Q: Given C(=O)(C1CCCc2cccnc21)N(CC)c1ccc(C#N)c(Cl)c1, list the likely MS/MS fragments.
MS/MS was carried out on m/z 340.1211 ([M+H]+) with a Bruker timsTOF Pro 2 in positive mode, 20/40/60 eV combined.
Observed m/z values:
117.0579 31
130.0657 5
132.0814 100
160.0762 7
340.1220 7
CCS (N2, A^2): 183.0
